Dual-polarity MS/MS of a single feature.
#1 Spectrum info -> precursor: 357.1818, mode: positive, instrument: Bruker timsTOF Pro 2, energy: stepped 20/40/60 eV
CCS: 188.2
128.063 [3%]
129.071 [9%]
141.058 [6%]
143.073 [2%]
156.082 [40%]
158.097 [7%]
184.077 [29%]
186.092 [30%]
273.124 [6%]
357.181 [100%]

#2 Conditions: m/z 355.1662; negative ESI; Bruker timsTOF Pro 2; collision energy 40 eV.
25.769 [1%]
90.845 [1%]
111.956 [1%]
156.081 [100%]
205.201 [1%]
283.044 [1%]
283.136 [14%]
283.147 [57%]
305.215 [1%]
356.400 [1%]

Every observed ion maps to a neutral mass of 356.1745 from 357.1818 as [M+H]+, 356.1735 from 355.1662 as [M-H]-.
formula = C20H24N2O4
fragments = from the [M+H]+ precursor, 186.092 C12H12NO+, 184.077 C12H10NO+, 158.097 C11H12N+, 156.082 C11H10N+, 141.058 C10H7N+
smiles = Cc1ccc2nc(C)c(C(=O)N(CCC(=O)O)C3CCOCC3)cc2c1
